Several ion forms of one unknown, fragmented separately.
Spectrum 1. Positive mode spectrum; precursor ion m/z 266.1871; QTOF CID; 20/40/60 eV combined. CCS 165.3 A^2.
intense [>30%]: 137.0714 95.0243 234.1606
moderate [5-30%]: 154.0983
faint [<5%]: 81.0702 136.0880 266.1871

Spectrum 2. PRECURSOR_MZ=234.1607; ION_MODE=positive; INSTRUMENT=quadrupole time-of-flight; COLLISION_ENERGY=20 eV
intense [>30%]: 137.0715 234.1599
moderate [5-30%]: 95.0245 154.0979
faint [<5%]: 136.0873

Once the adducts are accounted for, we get 265.1798 from 266.1871 as [M+H]+, 265.1796 from 234.1607 as [M+H-CH3OH]+.
1. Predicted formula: C14H23N3O2
2. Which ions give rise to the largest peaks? from the [M+H-CH3OH]+ precursor, 154.0979 C7H12N3O+; 137.0715 C7H9N2O+; 136.0873 C7H10N3+; 95.0245 C4H3N2O+
3. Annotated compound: N-[1-(1-methoxycyclobutyl)ethyl]-1-(propan-2-yl)-1H-pyrazole-3-carboxamide
4. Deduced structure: COC1(C(C)NC(=O)c2ccn(C(C)C)n2)CCC1
